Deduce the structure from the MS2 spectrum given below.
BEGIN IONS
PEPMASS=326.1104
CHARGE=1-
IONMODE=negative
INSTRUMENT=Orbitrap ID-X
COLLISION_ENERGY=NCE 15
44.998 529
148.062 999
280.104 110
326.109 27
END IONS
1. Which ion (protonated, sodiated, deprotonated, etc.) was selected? [M+HCOO]-
2. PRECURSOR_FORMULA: C12H16N5O6-
3. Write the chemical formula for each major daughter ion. 280.104 C11H14N5O4-, 148.062 C6H6N5-
4. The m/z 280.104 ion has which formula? C11H14N5O4-
5. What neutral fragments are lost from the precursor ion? CH2O2 (formic acid from the adduct) to 280.104
6. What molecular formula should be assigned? C11H15N5O4
7. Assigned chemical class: Nucleosides, nucleotides, and analogues / Purine nucleosides
8. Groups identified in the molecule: alcohol, imidazole, pyrimidine
9. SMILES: CNc1ncnc2c1ncn2C1OC(CO)C(O)C1O
10. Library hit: N6-Methyladenosine
